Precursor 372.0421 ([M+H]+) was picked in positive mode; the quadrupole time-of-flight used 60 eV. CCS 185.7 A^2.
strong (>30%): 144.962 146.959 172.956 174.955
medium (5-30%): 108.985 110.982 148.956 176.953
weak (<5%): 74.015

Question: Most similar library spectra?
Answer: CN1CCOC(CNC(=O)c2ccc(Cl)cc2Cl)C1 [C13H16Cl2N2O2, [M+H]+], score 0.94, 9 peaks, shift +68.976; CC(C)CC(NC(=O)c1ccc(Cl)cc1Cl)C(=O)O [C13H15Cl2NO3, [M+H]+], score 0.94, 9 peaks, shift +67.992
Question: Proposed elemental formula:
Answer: C17H11Cl2N5O
Question: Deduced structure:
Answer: Cc1nc(NC(=O)c2ccc(Cl)cc2Cl)n(-c2ccc(C#N)cc2)n1
